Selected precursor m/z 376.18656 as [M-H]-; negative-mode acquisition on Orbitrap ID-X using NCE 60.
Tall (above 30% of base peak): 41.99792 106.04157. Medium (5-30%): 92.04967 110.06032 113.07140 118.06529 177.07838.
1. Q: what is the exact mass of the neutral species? 377.1951
2. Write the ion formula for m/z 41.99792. CNO-
3. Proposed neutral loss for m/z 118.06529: C11H18N2O5
4. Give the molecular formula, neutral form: C19H27N3O5
5. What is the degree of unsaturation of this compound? 8
6. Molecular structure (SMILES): COc1cc(C(=O)O)ccc1CCNC(=O)C1CCN(C(=O)N(C)C)CC1
